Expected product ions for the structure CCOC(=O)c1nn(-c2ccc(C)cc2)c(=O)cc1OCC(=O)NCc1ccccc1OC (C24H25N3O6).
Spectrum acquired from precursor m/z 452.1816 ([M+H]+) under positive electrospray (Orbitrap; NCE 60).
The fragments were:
| Mass | Abundance | assignment |
| ----- | ----- | ----- |
| 65.0384 | 5 | C5H5+ |
| 91.0540 | 82 | C7H7+ |
| 93.0697 | 26 | C7H9+ |
| 95.0489 | 2 | C6H7O+ |
| 107.0489 | 4 | C7H7O+ |
| 109.0646 | 33 | C7H9O+ |
| 118.0649 | 4 | C8H8N+ |
| 119.0602 | 20 |  |
| 121.0646 | 100 | C8H9O+ |
| 133.0757 | 3 |  |
| 137.0596 | 5 |  |
| 146.0599 | 3 | C9H8NO+ |
| 201.0658 | 18 | C11H9N2O2+ |
| 219.0766 | 9 | C11H11N2O3+ |
| 247.0714 | 21 | C12H11N2O4+ |
